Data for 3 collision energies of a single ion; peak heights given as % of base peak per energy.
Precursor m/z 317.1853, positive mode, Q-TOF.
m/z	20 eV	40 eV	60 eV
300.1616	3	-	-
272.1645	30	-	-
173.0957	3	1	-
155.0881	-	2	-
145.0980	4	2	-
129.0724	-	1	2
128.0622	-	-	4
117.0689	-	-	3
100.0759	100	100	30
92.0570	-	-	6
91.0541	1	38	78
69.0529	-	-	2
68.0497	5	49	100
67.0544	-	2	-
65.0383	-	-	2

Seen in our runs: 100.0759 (C5H10NO+) tops the low-energy scan, 68.0497 (C4H6N+) tops the high-energy scan.
ADDUCT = [M+H]+
FRAGMENTS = 272.1645 C17H22NO2+, 100.0759 C5H10NO+, 91.0541 C7H7+, 68.0497 C4H6N+
FORMULA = C18H24N2O3
SMILES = COC1CC(C(N)=O)N(C(=O)CC2CC(c3ccccc3)C2)C1
